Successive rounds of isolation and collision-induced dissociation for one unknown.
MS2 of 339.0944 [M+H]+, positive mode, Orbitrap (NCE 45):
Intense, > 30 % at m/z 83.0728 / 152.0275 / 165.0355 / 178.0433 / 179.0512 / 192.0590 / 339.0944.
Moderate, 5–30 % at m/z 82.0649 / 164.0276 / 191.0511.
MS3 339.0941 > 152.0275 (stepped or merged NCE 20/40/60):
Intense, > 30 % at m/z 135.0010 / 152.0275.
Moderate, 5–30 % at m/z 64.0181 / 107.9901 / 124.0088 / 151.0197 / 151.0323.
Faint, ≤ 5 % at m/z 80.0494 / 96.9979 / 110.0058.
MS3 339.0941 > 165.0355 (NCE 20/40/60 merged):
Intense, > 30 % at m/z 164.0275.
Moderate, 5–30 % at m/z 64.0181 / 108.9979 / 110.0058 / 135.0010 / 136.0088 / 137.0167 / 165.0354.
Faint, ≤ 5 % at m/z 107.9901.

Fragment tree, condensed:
C14H19N4O2S2+ -(C8H13NO2S)-> C6H6N3S+
C14H19N4O2S2+ -(C7H12NO2S)-> C7H7N3S+
Anyone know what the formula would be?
C14H18N4O2S2
In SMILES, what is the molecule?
O=S(=O)(C1CC1)N1CCCN(c2ncnc3sccc23)CC1
